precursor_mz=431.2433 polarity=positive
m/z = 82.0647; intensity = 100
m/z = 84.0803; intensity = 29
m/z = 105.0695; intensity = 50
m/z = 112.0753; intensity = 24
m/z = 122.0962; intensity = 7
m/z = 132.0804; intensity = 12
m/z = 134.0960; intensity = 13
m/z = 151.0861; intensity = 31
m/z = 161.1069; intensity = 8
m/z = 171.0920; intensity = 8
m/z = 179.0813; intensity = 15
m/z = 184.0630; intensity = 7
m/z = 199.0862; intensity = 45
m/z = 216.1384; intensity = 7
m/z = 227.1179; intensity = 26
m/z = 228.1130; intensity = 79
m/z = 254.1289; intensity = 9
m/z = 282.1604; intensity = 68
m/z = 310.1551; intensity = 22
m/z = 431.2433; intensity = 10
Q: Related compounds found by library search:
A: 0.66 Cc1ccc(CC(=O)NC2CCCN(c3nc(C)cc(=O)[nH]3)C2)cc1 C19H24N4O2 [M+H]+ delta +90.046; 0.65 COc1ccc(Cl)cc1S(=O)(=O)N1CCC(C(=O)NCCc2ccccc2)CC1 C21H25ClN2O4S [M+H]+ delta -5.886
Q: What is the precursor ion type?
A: [M+H]+
Q: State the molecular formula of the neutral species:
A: C26H30N4O2
Q: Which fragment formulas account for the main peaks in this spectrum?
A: 282.1604 C17H20N3O+; 228.1130 C13H14N3O+; 82.0647 C5H8N+
Q: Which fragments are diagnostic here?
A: 84.0803 = tetrahydropyridinium (piperidine type)
Q: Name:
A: 1-[6-(3,5-dimethylphenoxy)pyrimidin-4-yl]-N-(2-phenylethyl)piperidine-4-carboxamide
Q: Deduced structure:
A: Cc1cc(C)cc(Oc2cc(N3CCC(C(=O)NCCc4ccccc4)CC3)ncn2)c1
Q: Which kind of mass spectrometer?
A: Orbitrap ID-X
Q: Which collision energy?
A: 60% (normalized)
